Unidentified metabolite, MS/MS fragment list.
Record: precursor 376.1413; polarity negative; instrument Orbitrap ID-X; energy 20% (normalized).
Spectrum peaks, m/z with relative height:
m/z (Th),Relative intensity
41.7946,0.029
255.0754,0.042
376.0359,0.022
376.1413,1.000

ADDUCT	[M-H]-
NEUTRAL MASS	377.1488
PRECURSOR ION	C20H18N5O3-
FORMULA	C20H19N5O3
RDBE	14
SMILES	c1(=O)c2c(Nc3ccccc3)[nH]nc2n(Cc2ccc(OC)cc2)c(=O)n1C
